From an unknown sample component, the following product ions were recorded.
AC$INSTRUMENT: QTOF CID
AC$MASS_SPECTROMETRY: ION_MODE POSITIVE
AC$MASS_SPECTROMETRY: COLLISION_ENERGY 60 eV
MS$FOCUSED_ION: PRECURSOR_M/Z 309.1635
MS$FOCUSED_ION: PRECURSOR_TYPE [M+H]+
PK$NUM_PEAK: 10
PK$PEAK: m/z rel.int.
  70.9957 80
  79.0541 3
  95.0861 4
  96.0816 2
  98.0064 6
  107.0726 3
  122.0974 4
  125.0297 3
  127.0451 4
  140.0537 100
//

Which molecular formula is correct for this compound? C16H24N2O2S. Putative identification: 1-{[2-(propan-2-yl)-1,3-thiazol-4-yl]methyl}-octahydro-1H-indole-2-carboxylic acid. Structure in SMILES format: CC(C)c1nc(CN2C(C(=O)O)CC3CCCCC32)cs1.
